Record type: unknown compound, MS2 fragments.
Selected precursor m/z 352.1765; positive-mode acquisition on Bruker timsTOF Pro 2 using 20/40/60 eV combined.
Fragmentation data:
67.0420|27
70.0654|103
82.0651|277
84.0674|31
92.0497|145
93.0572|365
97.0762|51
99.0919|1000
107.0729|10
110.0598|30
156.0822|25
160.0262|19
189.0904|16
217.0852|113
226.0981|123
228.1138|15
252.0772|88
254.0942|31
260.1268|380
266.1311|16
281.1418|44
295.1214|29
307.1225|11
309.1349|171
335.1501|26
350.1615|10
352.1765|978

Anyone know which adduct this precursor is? [M+H]+. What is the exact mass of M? 351.1695. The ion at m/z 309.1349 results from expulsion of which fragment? C2H5N. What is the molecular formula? C19H21N5O2. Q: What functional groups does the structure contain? primary amine, tertiary amine, benzene ring, pyridine, pyrrolidine. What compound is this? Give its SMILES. O(Cc1cccnc1)c1ccc(-c2noc(C3(N)CCN(C)C3)n2)cc1.
